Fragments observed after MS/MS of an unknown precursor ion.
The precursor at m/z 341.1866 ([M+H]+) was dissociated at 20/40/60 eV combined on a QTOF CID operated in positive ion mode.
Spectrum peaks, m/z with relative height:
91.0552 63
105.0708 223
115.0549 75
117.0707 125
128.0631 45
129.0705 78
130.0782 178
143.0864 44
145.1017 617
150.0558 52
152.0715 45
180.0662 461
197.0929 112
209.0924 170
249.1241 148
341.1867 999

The [M+H]+ assignment implies a neutral mass of 341.1866 - 1.0073 = 340.1793 Da.
Entry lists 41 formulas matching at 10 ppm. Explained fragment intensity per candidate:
C13H24N8OS -0.2 ppm, 100%
C17H25FN2O4 -1.5 ppm, 100%
C20H24N2O3 +1.9 ppm, 100%
C15H25ClN6O +4.4 ppm, 100%
Coverage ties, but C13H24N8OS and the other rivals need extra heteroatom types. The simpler C20H24N2O3 is right (+1.9 ppm; RDBE 10).
Fragment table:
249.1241 C13H17N2O3+, loss of C7H8
209.0924 C10H13N2O3+, loss of C10H12
180.0662 C9H10NO3+, loss of C11H15N
145.1017 C11H13+, loss of C9H12N2O3
130.0782 C10H10+, loss of C10H15N2O3
117.0707 C9H9+, loss of C11H16N2O3
105.0708 C8H9+, loss of C12H16N2O3
Cleaved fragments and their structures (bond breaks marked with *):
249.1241 *C1CCCN1C(=O)c1coc(C2CCOCC2)n1
209.0924 *CN(*)C(=O)c1coc(C2CCOCC2)n1
180.0662 *C(=O)c1coc(C2CCOCC2)n1
145.1017 *CCCC(*)c1ccccc1C
In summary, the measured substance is Cc1ccccc1C1CCCN1C(=O)c1coc(C2CCOCC2)n1, of composition C20H24N2O3.
